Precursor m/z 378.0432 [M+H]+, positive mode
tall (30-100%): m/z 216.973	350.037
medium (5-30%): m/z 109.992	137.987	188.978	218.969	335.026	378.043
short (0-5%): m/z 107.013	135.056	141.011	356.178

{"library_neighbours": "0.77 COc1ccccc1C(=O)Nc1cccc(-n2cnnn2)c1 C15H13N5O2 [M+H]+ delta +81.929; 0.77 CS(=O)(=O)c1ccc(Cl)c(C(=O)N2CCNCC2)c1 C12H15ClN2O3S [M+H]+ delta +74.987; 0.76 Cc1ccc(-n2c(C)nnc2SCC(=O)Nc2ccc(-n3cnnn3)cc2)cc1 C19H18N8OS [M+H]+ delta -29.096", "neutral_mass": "377.0349", "formula": "C15H12ClN5O3S", "smiles": "CS(=O)(=O)c1ccc(Cl)c(C(=O)Nc2cccc(-c3nnn[nH]3)c2)c1", "instrument": "Bruker timsTOF Pro 2", "collision_energy": "20/40/60 eV combined", "ccs": "179.1"}
